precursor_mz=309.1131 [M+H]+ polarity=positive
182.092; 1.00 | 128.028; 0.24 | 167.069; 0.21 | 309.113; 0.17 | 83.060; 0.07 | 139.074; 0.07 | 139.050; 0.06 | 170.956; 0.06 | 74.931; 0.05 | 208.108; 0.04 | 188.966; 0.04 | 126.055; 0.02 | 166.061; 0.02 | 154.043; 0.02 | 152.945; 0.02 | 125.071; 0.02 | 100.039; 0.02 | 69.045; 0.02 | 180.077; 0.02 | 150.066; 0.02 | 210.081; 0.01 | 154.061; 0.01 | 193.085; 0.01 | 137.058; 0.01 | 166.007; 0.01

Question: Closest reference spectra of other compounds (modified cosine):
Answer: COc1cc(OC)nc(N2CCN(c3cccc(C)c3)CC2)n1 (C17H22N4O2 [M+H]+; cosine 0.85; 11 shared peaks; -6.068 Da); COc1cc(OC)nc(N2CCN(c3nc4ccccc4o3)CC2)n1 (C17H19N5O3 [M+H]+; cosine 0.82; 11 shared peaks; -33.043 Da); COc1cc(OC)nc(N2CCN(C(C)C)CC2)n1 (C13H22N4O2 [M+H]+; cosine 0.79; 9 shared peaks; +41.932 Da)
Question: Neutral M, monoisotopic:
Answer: 308.1055
Question: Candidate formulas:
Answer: C12H13F5N4 (-0.7 ppm), C12H16N6O2S (+0.9 ppm), C7H19F2N4O5P (-0.9 ppm), C11H20F4O3S (-3.6 ppm); 26 CHNOPSFCl formulas within 5 ppm
Question: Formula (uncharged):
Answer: C12H16N6O2S
Question: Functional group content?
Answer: methoxy, piperazine, pyrimidine
Question: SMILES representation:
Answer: c1(OC)cc(OC)nc(N2CCN(c3cnsn3)CC2)n1
Question: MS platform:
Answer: Orbitrap ID-X
Question: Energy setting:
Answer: NCE 45%
